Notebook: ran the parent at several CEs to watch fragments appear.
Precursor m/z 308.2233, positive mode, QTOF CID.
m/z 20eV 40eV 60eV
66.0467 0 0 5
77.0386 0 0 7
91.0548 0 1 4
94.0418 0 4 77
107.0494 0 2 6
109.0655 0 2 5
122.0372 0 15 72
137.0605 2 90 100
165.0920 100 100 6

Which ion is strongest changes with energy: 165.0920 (C10H13O2+) at the low end, 137.0605 (C8H9O2+) at the high end.
ADDUCT	[M+H]+
FORMULA	C18H29NO3
SMILES	c1(OC)ccc(CNCC2CCOC2C(C)C)cc1OCC
